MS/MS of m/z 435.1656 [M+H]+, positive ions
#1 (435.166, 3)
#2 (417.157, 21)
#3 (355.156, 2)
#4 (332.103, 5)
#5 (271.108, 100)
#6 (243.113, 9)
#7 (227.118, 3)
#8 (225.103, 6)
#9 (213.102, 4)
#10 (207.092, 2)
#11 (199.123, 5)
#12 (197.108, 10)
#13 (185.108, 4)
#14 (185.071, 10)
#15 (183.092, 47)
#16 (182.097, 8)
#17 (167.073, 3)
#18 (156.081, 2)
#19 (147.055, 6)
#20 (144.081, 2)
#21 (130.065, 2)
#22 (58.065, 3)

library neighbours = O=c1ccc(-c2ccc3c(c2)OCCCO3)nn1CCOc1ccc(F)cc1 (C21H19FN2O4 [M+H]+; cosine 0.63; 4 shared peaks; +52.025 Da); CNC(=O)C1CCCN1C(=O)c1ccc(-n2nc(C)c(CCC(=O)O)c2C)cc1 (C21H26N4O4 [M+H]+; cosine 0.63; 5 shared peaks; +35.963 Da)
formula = C23H22N4O5
precursor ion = C23H23N4O5+
fragments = 417.157 C23H21N4O4+; 271.108 C15H15N2O3+; 243.113 C14H15N2O2+; 197.108 C13H13N2+; 185.071 C11H9N2O+; 183.092 C12H11N2+; 182.097 C13H12N+; 147.055 C8H7N2O+
class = Organoheterocyclic compounds > Diazanaphthalenes > Benzodiazines
name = Tryptoquivaline Q
smiles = CC1(C)NC2N(C1=O)c1ccccc1C2(O)CC(C(=O)O)n1cnc2ccccc2c1=O
instrument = Orbitrap ID-X
collision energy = NCE 15/20/60 merged
